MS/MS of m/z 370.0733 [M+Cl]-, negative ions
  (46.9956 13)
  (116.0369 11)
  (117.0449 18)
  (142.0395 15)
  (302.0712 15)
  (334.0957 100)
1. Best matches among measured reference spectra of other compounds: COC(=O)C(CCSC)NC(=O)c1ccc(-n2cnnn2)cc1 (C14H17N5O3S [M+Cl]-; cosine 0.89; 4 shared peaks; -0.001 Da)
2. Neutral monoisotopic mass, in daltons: 335.1052
3. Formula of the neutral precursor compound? C14H17N5O3S
4. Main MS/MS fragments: 334.0957 C14H16N5O3S-; 46.9956 CH3S-
5. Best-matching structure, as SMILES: COC(=O)C(CCSC)NC(=O)c1cccc(-n2cnnn2)c1
6. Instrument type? Orbitrap ID-X
7. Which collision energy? stepped or merged NCE 15/20/60
